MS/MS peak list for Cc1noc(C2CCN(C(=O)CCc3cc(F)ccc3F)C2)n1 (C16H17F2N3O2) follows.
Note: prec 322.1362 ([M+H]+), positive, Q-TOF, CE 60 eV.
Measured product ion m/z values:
69.0339 ... 10.7 [C4H5O+]
70.0657 ... 9.6 [C4H8N+]
75.0231 ... 14.7 [C6H3+]
95.0298 ... 6.2
97.0767 ... 5.8 [C5H9N2+]
101.0394 ... 100.0
121.0457 ... 54.9
125.0716 ... 18.6
127.0364 ... 26.5 [C7H5F2+]
129.0451 ... 6.3
141.0520 ... 20.2 [C8H7F2+]
